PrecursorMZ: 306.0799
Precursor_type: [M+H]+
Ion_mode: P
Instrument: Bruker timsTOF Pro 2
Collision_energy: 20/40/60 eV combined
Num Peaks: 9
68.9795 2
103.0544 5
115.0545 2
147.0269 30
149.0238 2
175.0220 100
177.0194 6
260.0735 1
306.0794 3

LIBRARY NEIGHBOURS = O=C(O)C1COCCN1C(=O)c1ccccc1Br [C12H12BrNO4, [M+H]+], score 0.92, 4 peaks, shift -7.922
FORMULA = C15H15NO4S
FRAGMENTS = 175.0220 C10H7OS+; 147.0269 C9H7S+
RDBE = 9
SMILES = C1(C(=O)O)CN(C(=O)c2sc3ccccc3c2C)CCO1
